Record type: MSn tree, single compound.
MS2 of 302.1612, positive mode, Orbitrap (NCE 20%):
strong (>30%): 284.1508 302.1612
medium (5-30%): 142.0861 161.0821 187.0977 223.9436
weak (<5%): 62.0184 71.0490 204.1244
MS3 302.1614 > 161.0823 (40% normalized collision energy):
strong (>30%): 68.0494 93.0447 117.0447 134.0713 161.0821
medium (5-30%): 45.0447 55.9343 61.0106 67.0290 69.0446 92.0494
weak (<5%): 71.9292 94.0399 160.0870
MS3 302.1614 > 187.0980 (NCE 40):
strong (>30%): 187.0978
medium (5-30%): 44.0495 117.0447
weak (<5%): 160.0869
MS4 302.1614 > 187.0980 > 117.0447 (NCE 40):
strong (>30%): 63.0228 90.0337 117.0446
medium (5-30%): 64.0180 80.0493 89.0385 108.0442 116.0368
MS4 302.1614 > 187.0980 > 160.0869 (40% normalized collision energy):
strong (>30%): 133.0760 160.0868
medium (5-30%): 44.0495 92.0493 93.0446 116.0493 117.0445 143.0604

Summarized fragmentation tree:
C15H20N5O2+ -(C7H11NO2)-> C8H9N4+
C15H20N5O2+ -(C5H9NO2)-> C10H11N4+ -(CHN)-> C9H10N3+
Identify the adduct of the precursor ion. [M+H]+. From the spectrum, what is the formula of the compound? C15H19N5O2. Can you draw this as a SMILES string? O=C(NCCNc1cc(-n2cccc2)ncn1)C1CCCO1.
